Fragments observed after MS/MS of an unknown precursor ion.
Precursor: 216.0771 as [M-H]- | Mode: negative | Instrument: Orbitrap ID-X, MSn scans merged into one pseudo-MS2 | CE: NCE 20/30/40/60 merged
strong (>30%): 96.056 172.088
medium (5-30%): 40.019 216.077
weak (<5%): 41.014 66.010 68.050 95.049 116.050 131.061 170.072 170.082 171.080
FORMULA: C11H11N3O2
SMILES: Cc1nc(C)n(-c2ccc(C(=O)O)cc2)n1
